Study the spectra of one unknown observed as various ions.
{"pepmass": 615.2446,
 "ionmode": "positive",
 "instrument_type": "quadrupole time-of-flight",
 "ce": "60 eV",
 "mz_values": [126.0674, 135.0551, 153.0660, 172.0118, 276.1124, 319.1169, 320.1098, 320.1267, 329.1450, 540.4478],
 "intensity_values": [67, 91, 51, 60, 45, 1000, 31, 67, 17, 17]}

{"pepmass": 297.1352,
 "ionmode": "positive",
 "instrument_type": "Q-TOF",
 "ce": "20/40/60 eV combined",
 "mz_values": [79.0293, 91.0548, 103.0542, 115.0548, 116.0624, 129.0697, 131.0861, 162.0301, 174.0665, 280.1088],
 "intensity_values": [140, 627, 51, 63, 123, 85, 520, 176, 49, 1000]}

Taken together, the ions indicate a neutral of 296.1277 from 615.2446 as [2M+Na]+, 296.1279 from 297.1352 as [M+H]+.
From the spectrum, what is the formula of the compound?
C16H16N4O2
Assigned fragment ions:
from the [M+H]+ precursor, 280.1088 C16H14N3O2+, 162.0301 C7H4N3O2+, 131.0861 C10H11+, 91.0548 C7H7+, 79.0293 C4H3N2+
Structure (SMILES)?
NC(=O)c1nccnc1C(=O)N1CCC(c2ccccc2)C1
